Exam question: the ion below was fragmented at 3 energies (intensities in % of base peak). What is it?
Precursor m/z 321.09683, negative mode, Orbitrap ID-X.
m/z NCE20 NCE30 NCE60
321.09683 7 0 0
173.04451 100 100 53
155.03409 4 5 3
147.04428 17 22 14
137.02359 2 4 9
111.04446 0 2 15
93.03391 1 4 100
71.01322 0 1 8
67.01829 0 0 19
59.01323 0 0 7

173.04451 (C7H9O5-) rules the low-energy spectrum, and 93.03391 (C6H5O-) rules the high-energy one.
Question: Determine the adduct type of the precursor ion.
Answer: [M-H]-
Question: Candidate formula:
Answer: C16H18O7
Question: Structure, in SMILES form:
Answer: O=C(C=Cc1ccccc1)OC1C(O)CC(O)(C(=O)O)CC1O
Question: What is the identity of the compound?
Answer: 4-O-Cinnamoylquinic acid
Question: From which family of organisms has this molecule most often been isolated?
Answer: Santalaceae
